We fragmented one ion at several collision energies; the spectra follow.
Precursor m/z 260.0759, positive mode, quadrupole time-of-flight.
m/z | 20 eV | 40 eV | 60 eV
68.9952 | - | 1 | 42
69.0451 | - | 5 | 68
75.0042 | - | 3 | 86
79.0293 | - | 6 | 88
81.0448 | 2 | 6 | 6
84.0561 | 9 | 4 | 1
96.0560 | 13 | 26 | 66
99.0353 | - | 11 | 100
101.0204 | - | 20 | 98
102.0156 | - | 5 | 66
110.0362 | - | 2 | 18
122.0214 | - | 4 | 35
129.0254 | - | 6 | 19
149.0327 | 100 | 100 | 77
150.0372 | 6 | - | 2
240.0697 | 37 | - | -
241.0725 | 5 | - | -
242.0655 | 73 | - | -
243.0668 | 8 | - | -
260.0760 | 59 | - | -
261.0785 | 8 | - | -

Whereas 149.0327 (C5H4F3N2+) is the most intense fragment under gentle conditions, 99.0353 (C4H4FN2+) prevails under harsh ones.
1. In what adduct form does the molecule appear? [M+H]+
2. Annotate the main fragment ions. 242.0655 C9H7F3N5+; 240.0697 C9H8F2N5O+; 149.0327 C5H4F3N2+; 129.0254 C5H3F2N2+; 110.0362 C4H4N3O+; 99.0353 C4H4FN2+; 96.0560 C4H6N3+; 79.0293 C4H3N2+
3. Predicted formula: C9H8F3N5O
4. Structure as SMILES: O=C(Cn1ccc(C(F)(F)F)n1)Nc1cn[nH]c1
5. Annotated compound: N-(1H-pyrazol-4-yl)-2-[3-(trifluoromethyl)-1H-pyrazol-1-yl]acetamide
